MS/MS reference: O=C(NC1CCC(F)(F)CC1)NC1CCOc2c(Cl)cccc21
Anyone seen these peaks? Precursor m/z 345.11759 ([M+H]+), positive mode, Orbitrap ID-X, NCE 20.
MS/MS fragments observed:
159.09286:33 167.02594:100 179.09921:25 184.05255:10 345.11645:3
